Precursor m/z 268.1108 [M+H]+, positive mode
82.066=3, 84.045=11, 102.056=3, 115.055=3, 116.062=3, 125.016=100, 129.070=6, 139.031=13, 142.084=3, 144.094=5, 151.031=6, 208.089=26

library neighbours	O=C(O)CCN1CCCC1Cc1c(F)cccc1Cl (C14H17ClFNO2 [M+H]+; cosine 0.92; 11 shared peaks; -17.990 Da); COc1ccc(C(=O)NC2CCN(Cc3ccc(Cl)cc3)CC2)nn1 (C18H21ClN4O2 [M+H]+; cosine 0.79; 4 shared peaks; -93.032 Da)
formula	C14H18ClNO2
neutral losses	C2H4O2 (acetic acid) to 208.089
diagnostic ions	125.016 = chlorobenzyl
rdbe	6
smiles	O=C(O)CCN1CCCC1Cc1ccccc1Cl
instrument	Bruker timsTOF Pro 2
collision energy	40 eV
